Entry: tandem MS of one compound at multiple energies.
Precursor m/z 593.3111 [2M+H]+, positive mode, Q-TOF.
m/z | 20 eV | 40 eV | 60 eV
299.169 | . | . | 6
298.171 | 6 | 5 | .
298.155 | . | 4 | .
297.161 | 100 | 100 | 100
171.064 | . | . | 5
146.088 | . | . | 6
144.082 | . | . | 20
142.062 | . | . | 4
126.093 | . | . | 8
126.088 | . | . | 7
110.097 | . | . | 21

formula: C18H20N2O2
smiles: O=C(Cc1cnc2ccccc2c1)N1CCC(O)(C2CC2)C1
name: 1-(3-cyclopropyl-3-hydroxypyrrolidin-1-yl)-2-(quinolin-3-yl)ethan-1-one
